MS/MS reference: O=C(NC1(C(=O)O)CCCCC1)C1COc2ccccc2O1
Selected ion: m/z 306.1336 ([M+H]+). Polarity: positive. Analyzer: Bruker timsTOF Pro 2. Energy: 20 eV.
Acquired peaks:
#1 260.1290=100 "C15H18NO3+"
#2 232.1342=9 "C14H18NO2+"
#3 135.0447=4 "C8H7O2+"
#4 98.0969=9 "C6H12N+"
Collision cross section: 162.4
